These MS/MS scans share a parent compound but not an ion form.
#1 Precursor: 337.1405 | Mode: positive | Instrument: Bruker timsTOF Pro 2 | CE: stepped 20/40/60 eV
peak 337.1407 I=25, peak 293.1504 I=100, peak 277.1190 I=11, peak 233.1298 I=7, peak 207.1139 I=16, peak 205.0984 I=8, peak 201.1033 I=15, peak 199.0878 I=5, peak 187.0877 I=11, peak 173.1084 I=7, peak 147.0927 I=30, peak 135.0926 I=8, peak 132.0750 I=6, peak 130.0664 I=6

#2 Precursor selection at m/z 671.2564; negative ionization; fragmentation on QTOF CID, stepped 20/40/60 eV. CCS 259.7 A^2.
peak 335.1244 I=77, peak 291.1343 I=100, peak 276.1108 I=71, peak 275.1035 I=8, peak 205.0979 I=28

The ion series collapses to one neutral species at 336.1332 from 337.1405 as [M+H]+; 336.1318 from 671.2564 as [2M-H]-.
Which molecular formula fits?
C16H20N2O6
Fragment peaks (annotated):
from the [M+H]+ precursor, 293.1504 C15H21N2O4+, 207.1139 C11H15N2O2+, 201.1033 C12H13N2O+, 187.0877 C11H11N2O+, 147.0927 C9H11N2+
Resolved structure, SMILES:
N(C(=O)C(C)(OC)C(=O)O)c1cccc2c1CCN2C(=O)COC
Which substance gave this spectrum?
2-methoxy-2-{[1-(2-methoxyacetyl)-2,3-dihydro-1H-indol-4-yl]carbamoyl}-2-methylacetic acid
